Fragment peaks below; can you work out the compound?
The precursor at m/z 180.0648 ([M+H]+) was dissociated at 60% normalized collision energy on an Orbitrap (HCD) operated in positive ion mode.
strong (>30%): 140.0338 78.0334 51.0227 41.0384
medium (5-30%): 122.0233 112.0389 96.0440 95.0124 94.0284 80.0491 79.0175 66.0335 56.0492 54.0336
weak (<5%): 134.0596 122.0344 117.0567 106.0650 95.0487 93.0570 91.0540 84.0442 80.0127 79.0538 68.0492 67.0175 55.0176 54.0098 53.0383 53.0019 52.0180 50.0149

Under [M+H]+, neutral M equals 180.0648 - 1.0073 = 179.0575 Da.
For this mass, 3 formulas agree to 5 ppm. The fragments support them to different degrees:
C4H10ClN5O +0.8 ppm, 25%
C7H11F2NS -2.8 ppm, 65%
C9H9NO3 -4.0 ppm, 99%
Since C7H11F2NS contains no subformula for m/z 79.0175, and C9H9NO3 yields C5H3O+, the latter is preferred.
Taking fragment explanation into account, C9H9NO3 ranks highest (-4.0 ppm; RDBE 6).
Product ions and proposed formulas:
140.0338 C6H6NO3+, loss of C3H4
112.0389 C5H6NO2+, loss of C4H4O
96.0440 C5H6NO+, loss of C4H4O2
94.0284 C5H4NO+, loss of C4H6O2
80.0491 C5H6N+, loss of C4H4O3
79.0175 C5H3O+, loss of C4H7NO2
78.0334 C5H4N+, loss of C4H6O3
66.0335 C4H4N+, loss of C5H6O3
41.0384 C3H5+, loss of C6H5NO3
The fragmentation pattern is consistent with c1(C(=O)O)ccc(=O)n(C2CC2)c1, formula C9H9NO3.
